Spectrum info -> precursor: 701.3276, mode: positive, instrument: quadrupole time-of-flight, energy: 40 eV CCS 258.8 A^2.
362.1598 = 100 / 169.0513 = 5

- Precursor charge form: [2M+Na]+
- Write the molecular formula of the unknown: C18H21N5O2
- Identify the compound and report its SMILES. n1oc(C2CCCCC2)nc1Cn1cc(-c2ccccc2OC)nn1
